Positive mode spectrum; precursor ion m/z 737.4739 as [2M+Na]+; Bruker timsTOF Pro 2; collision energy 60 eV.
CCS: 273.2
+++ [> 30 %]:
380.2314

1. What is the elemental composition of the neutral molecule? C21H31N3O2
